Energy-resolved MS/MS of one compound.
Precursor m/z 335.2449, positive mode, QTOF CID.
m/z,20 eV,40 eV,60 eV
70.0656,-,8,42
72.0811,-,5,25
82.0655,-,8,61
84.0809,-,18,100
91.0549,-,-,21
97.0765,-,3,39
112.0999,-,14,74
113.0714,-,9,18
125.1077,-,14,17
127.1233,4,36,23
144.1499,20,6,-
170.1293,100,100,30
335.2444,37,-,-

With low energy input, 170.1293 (C8H16N3O+) is the prominent product ion; with high energy input, 84.0809 (C5H10N+) is.
{"adduct": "[M+H]+", "fragments": "170.1293 C8H16N3O+, 144.1499 C7H18N3+, 127.1233 C7H15N2+, 125.1077 C7H13N2+, 113.0714 C5H9N2O+, 112.0999 C6H12N2+, 97.0765 C5H9N2+, 91.0549 C7H7+", "formula": "C18H30N4O2", "smiles": "Cc1cccc(OCC(C)NC(=O)NCC2CN(C)CCN2C)c1"}
